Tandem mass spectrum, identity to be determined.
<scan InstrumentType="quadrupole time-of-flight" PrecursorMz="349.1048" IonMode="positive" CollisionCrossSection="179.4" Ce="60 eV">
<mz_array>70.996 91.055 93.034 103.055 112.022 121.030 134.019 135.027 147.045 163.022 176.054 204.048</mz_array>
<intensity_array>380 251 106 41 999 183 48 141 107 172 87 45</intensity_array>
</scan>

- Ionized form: [M+H]+
- Parent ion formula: C17H21N2O2S2+
- m/z 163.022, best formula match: C9H7OS+
- Determine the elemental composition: C17H20N2O2S2
- Groups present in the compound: amide; thioether; benzene ring; thiazole
- Connectivity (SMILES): S1CCN(C(=O)c2cccc(OCc3csc(C)n3)c2)CC1C
- Compound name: 2-methyl-4-{3-[(2-methyl-1,3-thiazol-4-yl)methoxy]benzoyl}thiomorpholine
